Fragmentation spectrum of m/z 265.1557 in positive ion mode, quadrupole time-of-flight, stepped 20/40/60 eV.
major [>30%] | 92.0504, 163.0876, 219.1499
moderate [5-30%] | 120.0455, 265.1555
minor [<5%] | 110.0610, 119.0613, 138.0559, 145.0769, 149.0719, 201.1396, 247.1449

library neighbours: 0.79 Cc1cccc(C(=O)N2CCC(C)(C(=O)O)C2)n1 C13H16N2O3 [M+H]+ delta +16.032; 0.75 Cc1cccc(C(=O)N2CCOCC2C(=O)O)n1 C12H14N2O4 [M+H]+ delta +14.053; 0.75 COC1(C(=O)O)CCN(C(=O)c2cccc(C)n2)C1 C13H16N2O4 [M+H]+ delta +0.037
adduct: [M+H]+
candidate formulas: C13H25ClO3 (-3.0 ppm), C14H20N2O3 (+3.9 ppm), C7H17FN8O2 (+9.7 ppm); 13 CHNOPSFCl formulas within 10 ppm
formula: C14H20N2O3
fragments: 219.1499 C13H19N2O+; 163.0876 C9H11N2O+; 120.0455 C7H6NO+; 92.0504 C6H6N+
smiles: Cc1cccc(C(=O)NC(CC(C)(C)C)C(=O)O)n1
